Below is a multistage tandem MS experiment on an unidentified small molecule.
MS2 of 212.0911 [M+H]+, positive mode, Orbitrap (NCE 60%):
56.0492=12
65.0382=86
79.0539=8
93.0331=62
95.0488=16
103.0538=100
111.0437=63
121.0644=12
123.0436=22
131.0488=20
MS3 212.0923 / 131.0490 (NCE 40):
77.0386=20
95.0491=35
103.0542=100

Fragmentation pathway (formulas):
C10H14NO4+, minus CH7NO3 gives C9H7O+
Neutral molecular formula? C10H13NO4
Structure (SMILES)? CC(N)(Cc1ccc(O)c(O)c1)C(=O)O
Compound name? methyldopa
